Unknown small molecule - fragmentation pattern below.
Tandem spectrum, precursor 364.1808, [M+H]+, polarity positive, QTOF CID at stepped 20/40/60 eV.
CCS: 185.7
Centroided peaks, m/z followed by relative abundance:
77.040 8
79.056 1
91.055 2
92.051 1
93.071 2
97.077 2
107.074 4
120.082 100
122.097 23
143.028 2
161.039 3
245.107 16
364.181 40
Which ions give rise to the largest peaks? 122.097 C8H12N+; 120.082 C8H10N+; 107.074 C7H9N+; 77.040 C6H5+
Write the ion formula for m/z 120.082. C8H10N+
Which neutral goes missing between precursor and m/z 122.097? C9H14N4O2S
MolecularFormula: C17H25N5O2S
Name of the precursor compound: 1-[(1,2-dimethyl-1H-imidazol-4-yl)sulfonyl]-4-[(2,6-dimethylpyridin-3-yl)methyl]piperazine
Suggested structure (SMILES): Cc1ccc(CN2CCN(S(=O)(=O)c3cn(C)c(C)n3)CC2)c(C)n1
